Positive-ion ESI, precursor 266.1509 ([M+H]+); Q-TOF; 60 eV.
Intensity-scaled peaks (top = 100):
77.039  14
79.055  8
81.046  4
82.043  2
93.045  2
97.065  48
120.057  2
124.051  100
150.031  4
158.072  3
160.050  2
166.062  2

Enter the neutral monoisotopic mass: 265.1426
Which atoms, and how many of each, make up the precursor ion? C13H20N3O3+
Peak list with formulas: 158.072 C9H8N3+; 150.031 C6H4N3O2+; 124.051 C5H6N3O+; 97.065 C6H9O+; 81.046 C4H5N2+; 79.055 C6H7+; 77.039 C6H5+
Assignment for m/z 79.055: C6H7+
Name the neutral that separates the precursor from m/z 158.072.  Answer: C4H12O3
So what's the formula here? C13H19N3O3
Degree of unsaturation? 6
List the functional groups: ester, amide, pyrazole
Give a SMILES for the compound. CCOC(=O)c1cn(C)nc1NC(=O)C1CC1(C)C
